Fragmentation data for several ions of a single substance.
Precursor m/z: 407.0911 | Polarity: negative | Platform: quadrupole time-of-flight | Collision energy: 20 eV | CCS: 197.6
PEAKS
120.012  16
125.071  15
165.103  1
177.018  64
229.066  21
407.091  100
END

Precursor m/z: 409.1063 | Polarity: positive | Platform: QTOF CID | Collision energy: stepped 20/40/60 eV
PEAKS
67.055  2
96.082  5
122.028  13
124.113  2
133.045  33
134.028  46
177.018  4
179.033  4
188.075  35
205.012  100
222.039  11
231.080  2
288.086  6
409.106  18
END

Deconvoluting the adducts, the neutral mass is 408.0984 from 407.0911 as [M-H]-; 408.0990 from 409.1063 as [M+H]+.
formula: C19H21FN2O3S2
fragments: from the [M-H]- precursor, 229.066 C9H13N2O3S-; 177.018 C10H6FS-; 125.071 C6H9N2O-; 120.012 C3H6NO2S-
smiles: O=C(NC(CN1CCCS1(=O)=O)C1CC1)c1ccc(-c2ccccc2F)s1
